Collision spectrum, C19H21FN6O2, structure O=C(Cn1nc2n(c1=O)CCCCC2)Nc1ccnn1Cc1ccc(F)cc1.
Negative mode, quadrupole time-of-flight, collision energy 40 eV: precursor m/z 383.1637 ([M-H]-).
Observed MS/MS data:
383.163 100 C19H20FN6O2-
190.079 94 C10H9FN3-
152.083 75 C7H10N3O-
245.084 68
272.072 35
108.020 33 C4H2N3O-
81.033 15
CCS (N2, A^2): 188.4
